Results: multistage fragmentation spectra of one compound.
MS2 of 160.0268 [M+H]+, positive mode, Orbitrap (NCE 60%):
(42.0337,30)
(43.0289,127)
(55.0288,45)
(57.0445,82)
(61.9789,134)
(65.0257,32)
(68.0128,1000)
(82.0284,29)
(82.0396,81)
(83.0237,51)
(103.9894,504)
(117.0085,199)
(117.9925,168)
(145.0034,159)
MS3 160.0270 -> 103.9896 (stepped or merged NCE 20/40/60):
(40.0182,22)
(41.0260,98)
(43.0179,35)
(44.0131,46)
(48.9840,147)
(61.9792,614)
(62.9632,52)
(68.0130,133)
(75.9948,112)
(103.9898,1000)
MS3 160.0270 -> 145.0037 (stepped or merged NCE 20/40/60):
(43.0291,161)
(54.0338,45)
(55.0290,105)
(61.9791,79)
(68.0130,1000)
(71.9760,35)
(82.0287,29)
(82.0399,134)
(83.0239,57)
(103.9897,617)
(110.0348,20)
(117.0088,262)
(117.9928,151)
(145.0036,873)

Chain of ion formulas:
C5H7ClN3O+ -(C2H4N2)-> C3H3ClNO+
C5H7ClN3O+ -(CH3)-> C4H4ClN3O+
Molecular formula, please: C5H6ClN3O. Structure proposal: COc1cc(Cl)nnc1N. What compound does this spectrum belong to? 6-Chloro-4-methoxypyridazin-3-amine.
